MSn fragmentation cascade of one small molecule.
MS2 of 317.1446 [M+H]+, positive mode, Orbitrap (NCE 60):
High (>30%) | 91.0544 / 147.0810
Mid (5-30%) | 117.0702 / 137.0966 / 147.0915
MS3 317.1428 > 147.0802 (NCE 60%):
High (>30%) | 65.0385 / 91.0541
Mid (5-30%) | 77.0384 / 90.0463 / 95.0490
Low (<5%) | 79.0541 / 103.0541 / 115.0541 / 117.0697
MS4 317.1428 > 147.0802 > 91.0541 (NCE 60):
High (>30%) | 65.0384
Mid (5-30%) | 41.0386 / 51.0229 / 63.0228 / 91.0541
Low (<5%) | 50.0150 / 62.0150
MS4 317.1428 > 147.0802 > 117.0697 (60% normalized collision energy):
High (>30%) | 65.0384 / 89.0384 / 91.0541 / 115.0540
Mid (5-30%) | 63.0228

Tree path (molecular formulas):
C16H21N4OS+ -(C6H10N4S)-> C10H11O+ -(C3H4O)-> C7H7+
C16H21N4OS+ -(C6H10N4S)-> C10H11O+ -(CH2O)-> C9H9+
Formula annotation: C16H20N4OS
Proposed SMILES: CCCc1ccc(C(=O)N2CCN(c3cnsn3)CC2)cc1
